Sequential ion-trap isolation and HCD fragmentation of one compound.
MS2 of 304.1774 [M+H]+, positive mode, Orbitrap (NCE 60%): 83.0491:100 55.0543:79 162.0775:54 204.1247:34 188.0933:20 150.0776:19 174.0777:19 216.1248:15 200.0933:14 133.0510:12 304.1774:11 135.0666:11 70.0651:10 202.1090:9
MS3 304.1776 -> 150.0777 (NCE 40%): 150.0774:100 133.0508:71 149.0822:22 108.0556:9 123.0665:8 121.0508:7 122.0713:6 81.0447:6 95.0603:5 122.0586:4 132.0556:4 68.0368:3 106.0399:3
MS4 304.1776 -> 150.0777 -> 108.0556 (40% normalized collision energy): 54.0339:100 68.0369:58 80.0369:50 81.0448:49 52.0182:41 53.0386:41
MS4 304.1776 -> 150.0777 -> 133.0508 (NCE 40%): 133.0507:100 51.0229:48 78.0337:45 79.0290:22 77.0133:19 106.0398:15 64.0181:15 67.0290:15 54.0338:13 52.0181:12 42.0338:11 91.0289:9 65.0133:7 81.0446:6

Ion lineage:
C15H22N5O2+ -(C9H14O2)-> C6H8N5+ -(CH2N2)-> C5H6N3+
C15H22N5O2+ -(C9H14O2)-> C6H8N5+ -(H3N)-> C6H5N4+
Neutral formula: C15H21N5O2. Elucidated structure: C1N(c2ncnc3c2cnn3C)CC2(CCOC2)OC1(C)C.
